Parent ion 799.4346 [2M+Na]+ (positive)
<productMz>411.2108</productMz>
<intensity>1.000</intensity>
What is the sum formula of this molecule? C19H28N6O3
MS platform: Bruker timsTOF Pro 2
Which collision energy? stepped 20/40/60 eV
CCS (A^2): 283.3
